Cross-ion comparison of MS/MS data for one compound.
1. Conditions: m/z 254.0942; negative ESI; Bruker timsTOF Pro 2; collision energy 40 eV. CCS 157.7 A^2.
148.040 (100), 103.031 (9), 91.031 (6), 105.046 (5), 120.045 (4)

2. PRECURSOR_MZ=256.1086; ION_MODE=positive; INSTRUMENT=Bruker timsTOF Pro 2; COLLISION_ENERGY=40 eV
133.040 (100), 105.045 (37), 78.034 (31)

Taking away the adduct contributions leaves 255.1015 from 254.0942 as [M-H]-; 255.1013 from 256.1086 as [M+H]+.
What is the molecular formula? C14H13N3O2. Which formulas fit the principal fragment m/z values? from the [M+H]+ precursor, 133.040 C7H5N2O+; 105.045 C6H5N2+; 78.034 C5H4N+. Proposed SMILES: Cc1cccc(O)c1NC(=O)c1cc(C#N)cn1C.
